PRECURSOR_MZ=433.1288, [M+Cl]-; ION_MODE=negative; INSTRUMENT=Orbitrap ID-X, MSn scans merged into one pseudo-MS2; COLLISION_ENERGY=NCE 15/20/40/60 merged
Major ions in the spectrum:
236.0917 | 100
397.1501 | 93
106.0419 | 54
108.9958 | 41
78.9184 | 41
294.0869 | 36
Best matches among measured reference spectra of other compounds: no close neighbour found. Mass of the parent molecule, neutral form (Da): 398.1590. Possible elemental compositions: C12H24ClFN8O4 (+0.2 ppm), C14H27ClF4N2O4 (-0.4 ppm), C20H22N4O5 (+1.0 ppm), C12H26N6O7S (+2.6 ppm), C19H27ClN2O5 (-3.6 ppm); 63 CHNOPSFCl formulas within 5 ppm. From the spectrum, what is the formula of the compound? C20H22N4O5. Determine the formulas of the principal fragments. 397.1501 C20H21N4O5-; 236.0917 C12H14NO4-. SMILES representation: CN(C)C(=O)COC(=O)Cc1ccc(OC(=O)c2ccc(N=C(N)N)cc2)cc1. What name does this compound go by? Camostat Mesilate.
